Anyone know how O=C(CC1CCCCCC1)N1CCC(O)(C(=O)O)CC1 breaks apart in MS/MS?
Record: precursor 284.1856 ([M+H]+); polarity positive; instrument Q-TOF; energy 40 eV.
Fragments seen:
* 69.0705  0.08 C5H9+
* 82.0658  0.20 C5H8N+
* 97.1015  0.08 C7H13+
* 99.0446  0.16 C5H7O2+
* 100.0761  0.14 C5H10NO+
* 110.0609  0.64 C6H8NO+
* 128.0714  0.42 C6H10NO2+
* 146.0821  1.00 C6H12NO3+
